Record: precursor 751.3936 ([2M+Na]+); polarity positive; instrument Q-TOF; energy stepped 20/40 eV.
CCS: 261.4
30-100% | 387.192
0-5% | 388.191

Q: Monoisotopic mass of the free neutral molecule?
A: 364.2012
Q: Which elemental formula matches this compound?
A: C20H24N6O
